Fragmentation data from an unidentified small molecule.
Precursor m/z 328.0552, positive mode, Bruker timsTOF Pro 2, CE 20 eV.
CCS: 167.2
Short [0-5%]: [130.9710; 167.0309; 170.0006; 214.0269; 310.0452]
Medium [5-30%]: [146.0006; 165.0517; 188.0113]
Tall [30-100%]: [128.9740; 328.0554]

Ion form [M+H]+; neutral M computed as 328.0552 - 1.0073 = 327.0479.
Exam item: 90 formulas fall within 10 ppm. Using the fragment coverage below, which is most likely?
C16H10FN3O2S +0.5 ppm, 100%
C9H18N3O4PS2 +0.9 ppm, 100%
C11H13F3NO5P -1.3 ppm, 100%
C15H12ClF2NO3 +1.7 ppm, 100%
Fragments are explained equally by C15H12ClF2NO3 and C16H10FN3O2S; identified formula C15H12ClF2NO3 (+1.7 ppm, RDBE 9).
Peak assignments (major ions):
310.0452 C15H11ClF2NO2+, loss of water (H2O)
188.0113 C7H7ClNO3+, loss of C8H6F2
165.0517 C10H7F2+, loss of C5H6ClNO3
146.0006 C5H5ClNO2+, loss of C10H8F2O
128.9740 C5H2ClO2+, loss of C10H11F2NO
Result: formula C15H12ClF2NO3, SMILES C(=O)(c1ccoc1Cl)N1CC(O)CC1c1ccc(F)c(F)c1
Note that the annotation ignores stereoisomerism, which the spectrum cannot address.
